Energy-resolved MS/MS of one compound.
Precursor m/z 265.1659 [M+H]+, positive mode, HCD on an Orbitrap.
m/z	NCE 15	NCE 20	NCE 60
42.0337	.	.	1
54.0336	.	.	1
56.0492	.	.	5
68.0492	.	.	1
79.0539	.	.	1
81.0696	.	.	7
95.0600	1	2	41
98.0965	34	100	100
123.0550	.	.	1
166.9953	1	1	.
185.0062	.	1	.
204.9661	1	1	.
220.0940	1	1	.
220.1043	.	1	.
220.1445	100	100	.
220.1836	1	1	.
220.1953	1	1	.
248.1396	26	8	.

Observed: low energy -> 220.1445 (C12H18N3O+) base peak; high energy -> 98.0965 (C6H12N+) base peak.
Formula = C13H20N4O2
Smiles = Cn1cc(CC(=O)NC2(C(N)=O)CCCCC2)cn1
